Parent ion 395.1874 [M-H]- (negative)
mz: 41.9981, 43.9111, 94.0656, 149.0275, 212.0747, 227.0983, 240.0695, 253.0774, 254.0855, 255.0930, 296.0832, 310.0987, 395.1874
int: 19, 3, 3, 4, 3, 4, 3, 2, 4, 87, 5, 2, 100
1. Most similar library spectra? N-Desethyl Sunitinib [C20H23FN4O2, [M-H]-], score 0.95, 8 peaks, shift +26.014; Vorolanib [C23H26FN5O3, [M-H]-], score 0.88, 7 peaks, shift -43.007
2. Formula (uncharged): C22H25FN4O2
3. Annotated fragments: 227.0983 C14H12FN2-, 94.0656 C6H8N-, 41.9981 CNO-
4. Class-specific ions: 41.9981 = cyanate
5. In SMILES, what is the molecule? Cc1[nH]c(C=C2C(=O)Nc3ccc(F)cc32)c(C)c1C(=O)NCCN1CCCC1
6. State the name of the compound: Toceranib
7. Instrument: Orbitrap ID-X
8. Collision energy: stepped or merged NCE 20/45/60
